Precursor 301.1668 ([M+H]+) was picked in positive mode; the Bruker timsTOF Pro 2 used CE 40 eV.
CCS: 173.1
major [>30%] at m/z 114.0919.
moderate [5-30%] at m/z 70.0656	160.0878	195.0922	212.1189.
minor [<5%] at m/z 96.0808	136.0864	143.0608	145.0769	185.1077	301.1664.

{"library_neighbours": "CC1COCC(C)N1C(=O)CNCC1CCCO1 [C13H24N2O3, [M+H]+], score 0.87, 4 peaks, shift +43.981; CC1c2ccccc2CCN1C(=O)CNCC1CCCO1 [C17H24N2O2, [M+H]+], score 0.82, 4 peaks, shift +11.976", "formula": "C16H20N4O2", "smiles": "Cc1cccc2c(NC3CCCN(CCO)C3=O)ncnc12", "name": "1-(2-hydroxyethyl)-3-[(8-methylquinazolin-4-yl)amino]piperidin-2-one"}
